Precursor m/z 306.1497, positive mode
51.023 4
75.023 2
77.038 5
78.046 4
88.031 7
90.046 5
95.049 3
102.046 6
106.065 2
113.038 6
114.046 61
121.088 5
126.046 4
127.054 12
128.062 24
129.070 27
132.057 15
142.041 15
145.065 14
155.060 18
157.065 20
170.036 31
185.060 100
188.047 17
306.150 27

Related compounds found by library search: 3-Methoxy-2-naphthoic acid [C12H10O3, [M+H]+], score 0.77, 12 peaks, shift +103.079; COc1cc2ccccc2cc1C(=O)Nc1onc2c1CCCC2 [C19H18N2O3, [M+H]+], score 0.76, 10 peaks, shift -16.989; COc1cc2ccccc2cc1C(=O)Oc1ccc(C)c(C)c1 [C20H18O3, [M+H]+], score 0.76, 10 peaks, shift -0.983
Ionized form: [M+H]+
Neutral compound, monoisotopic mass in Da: 305.1416
Elemental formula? C20H19NO2
In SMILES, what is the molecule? COc1c(C(=O)Nc2ccc(C)cc2C)ccc2ccccc12
Which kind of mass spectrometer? Orbitrap ID-X, MSn scans merged into one pseudo-MS2
CE: NCE 20/30/40/60 merged
